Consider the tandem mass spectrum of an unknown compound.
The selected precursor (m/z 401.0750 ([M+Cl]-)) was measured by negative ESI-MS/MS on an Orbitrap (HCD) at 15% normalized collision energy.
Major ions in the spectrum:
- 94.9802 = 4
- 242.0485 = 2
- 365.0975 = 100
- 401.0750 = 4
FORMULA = C17H19FN2O4S
SMILES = COc1cccc(C(=O)NCCS(=O)(=O)NCc2ccc(F)cc2)c1
